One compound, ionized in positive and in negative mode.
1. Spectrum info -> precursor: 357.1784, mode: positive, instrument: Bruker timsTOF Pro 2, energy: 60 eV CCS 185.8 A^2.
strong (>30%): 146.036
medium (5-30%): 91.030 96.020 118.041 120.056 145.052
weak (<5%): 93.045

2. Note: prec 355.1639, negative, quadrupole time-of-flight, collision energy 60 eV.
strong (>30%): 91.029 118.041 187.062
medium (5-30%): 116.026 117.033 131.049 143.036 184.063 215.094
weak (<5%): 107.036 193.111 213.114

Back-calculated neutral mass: 356.1711 from 357.1784 as [M+H]+; 356.1712 from 355.1639 as [M-H]-.
Formula: C16H20N8O2
Base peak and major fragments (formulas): from the [M+H]+ precursor, 146.036 C7H4N3O+, 145.052 C7H5N4+, 120.056 C6H6N3+, 118.041 C6H4N3+, 96.020 C3H2N3O+
SMILES: CC(C)(C)C(CNC(=O)c1c[nH]nn1)NC(=O)c1cnc2cccnn12
